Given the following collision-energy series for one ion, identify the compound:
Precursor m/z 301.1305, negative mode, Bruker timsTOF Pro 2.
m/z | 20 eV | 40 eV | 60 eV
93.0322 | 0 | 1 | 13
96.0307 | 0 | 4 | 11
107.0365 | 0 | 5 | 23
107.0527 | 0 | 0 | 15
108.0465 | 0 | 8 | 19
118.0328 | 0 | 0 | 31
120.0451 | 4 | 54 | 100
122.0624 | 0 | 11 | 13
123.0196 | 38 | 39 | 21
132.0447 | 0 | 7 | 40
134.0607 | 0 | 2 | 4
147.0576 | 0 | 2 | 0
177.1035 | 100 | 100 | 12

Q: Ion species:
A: [M-H]-
Q: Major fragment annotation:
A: 177.1035 C10H13N2O-, 123.0196 C5H3N2O2-, 122.0624 C7H8NO-, 118.0328 C7H4NO-, 108.0465 C6H6NO-, 107.0527 C7H7O-
Q: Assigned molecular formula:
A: C15H18N4O3
Q: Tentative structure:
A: Cc1cc(NC(=O)N2CCN(c3cccc(O)c3)CC2)no1
